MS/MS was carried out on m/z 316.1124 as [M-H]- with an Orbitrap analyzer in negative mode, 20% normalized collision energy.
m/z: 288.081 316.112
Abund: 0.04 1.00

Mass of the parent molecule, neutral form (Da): 317.1198
What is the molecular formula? C16H19N3O2S
Name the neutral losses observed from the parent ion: C2H4 (ethylene) to 288.081
Give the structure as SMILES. c1c(Nc2ccc(S(C)(=O)=O)cc2)nc(C)nc1C1CCC1
